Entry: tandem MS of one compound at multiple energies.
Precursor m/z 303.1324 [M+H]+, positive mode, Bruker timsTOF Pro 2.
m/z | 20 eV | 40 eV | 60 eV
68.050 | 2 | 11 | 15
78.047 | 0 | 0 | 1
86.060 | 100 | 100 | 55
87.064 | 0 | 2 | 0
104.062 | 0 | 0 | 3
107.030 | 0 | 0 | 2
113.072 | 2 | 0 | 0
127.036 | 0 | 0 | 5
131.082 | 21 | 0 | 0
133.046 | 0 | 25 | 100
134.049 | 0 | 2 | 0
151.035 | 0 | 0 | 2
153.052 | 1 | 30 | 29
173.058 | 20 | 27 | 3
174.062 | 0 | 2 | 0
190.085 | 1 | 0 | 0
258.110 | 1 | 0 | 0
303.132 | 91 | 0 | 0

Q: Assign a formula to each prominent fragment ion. 173.058 C9H8F3+, 131.082 C5H11N2O2+, 86.060 C4H8NO+, 68.050 C4H6N+. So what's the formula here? C14H17F3N2O2. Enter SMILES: CC(NC(=O)C1CC(O)CN1)c1cccc(C(F)(F)F)c1. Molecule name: 4-hydroxy-N-{1-[3-(trifluoromethyl)phenyl]ethyl}pyrrolidine-2-carboxamide.
